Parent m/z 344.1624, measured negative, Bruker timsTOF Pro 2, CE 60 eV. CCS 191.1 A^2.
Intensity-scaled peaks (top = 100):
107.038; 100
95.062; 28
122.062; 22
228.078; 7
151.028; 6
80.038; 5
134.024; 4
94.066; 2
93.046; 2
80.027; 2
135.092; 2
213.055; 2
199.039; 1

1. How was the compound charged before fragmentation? [M-H]-
2. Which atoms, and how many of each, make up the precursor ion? C18H22N3O4-
3. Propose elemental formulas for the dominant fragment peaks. 228.078 C12H10N3O2-, 134.024 C7H4NO2-, 122.062 C7H8NO-, 107.038 C6H5NO-, 95.062 C5H7N2-
4. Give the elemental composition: C18H23N3O4
5. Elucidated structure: CCc1c(C(=O)Nc2ccc(C(=O)O)c(OC)c2)cnn1C(C)(C)C
